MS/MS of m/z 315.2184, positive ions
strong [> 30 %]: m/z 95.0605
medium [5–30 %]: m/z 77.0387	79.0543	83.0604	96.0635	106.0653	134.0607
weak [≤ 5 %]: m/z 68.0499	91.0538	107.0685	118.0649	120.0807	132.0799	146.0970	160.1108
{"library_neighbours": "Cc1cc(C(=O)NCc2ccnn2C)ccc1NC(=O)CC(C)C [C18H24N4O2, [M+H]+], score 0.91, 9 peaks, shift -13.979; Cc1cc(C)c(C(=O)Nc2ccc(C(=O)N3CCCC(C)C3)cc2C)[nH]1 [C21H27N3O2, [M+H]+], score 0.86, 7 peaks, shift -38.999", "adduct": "[M+H]+", "formula": "C18H26N4O", "diagnostic_ions": "77.0387 = phenyl", "smiles": "Cc1c(NC(C)C(C)C)cccc1C(=O)NCc1cnn(C)c1", "instrument": "Bruker timsTOF Pro 2", "collision_energy": "60 eV", "ccs": "187.9"}
